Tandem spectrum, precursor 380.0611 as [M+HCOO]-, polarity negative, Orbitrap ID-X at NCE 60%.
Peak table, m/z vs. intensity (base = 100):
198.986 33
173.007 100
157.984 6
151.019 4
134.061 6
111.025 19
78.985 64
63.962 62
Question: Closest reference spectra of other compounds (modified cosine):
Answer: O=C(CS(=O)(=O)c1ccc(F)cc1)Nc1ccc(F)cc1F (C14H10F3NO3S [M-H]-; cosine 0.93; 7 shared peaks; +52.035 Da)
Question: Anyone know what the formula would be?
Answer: C16H14FNO4S
Question: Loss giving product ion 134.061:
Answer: C9H7FO5S
Question: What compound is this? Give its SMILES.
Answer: CC(=O)c1cccc(NC(=O)CS(=O)(=O)c2ccc(F)cc2)c1
